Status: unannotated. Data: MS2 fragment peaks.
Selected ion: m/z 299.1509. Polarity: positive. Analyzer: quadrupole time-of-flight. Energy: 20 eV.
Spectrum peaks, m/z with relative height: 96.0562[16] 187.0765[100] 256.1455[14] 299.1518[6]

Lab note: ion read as [M+H]+, so M = 299.1509 - 1.0073 = 298.1436 Da.
Candidates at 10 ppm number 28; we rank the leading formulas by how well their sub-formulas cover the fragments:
C8H20ClFN8O +1.2 ppm, 100%
C13H19FN4O3 -1.7 ppm, 100%
C16H18N4O2 +2.2 ppm, 100%
C9H18N10S -0.1 ppm, 89%
C11H19ClN8 +5.0 ppm, 89%
Parsimony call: C16H18N4O2 (+2.2 ppm, RDBE 10) beats C13H19FN4O3, which covers the fragments equally but needs more heteroatom kinds.
Key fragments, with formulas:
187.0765 C12H11O2+, loss of C4H8N4
96.0562 C4H6N3+, loss of C12H13NO2
Rough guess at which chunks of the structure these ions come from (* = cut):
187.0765 *C(=O)c1oc2c(C)ccc(C)c2c1C
96.0562 *Cc1cnn(C)n1
Conclusion: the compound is Cc1ccc(C)c2c(C)c(C(=O)NCc3cnn(C)n3)oc12, formula C16H18N4O2.
